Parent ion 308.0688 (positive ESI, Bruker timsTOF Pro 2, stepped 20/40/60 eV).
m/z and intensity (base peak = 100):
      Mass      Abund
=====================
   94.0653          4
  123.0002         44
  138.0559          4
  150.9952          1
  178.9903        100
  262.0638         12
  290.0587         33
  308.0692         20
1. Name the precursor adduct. [M+H]+
2. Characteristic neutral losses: H2O (water) to 290.0587
3. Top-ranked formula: C15H14ClNO4
4. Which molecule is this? 1-(5-chloro-1-benzofuran-2-carbonyl)piperidine-3-carboxylic acid
5. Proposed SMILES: O=C(O)C1CCCN(C(=O)c2cc3cc(Cl)ccc3o2)C1
